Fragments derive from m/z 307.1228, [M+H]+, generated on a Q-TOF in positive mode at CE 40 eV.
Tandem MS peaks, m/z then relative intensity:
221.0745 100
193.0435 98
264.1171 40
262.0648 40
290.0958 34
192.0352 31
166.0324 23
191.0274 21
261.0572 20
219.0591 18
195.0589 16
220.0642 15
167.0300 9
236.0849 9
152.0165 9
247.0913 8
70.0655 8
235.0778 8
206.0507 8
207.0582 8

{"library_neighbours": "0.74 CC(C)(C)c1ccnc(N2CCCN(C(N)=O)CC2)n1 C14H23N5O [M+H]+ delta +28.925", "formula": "C14H18N4O2S", "fragments": "264.1171 C13H18N3OS+, 221.0745 C11H13N2OS+, 193.0435 C9H9N2OS+", "neutral_losses": "CHNO (isocyanic acid) to 264.1171", "name": "4-(6-ethoxy-1,3-benzothiazol-2-yl)piperazine-1-carboxamide", "smiles": "CCOc1ccc2nc(N3CCN(C(N)=O)CC3)sc2c1"}
